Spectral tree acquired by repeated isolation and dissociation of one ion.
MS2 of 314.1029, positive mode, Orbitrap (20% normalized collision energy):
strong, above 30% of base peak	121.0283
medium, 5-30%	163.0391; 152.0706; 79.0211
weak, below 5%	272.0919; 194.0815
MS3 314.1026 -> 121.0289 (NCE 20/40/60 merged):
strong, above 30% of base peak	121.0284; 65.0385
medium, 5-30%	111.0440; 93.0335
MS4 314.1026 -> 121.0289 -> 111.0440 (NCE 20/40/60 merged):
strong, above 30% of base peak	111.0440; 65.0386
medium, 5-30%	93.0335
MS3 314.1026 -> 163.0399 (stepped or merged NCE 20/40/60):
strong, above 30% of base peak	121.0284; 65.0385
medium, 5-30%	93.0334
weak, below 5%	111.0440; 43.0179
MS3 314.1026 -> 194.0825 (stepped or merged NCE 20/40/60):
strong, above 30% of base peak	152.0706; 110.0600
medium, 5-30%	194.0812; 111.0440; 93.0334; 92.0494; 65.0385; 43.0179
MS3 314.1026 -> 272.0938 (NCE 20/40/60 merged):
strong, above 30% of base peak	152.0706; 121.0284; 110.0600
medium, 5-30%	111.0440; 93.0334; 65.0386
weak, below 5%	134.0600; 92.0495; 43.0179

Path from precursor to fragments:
C17H16NO5+ -(C10H11NO3)-> C7H5O2+
C17H16NO5+ -(C8H9NO2)-> C9H7O3+
C17H16NO5+ -(C7H4O2)-> C10H12NO3+
C17H16NO5+ -(C2H2O)-> C15H14NO4+
How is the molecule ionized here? [M+H]+
Suggest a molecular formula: C17H15NO5
Any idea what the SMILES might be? CC(=O)Nc1ccc(OC2(C)OC(=O)c3ccccc3O2)cc1
Common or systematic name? Parcetasal
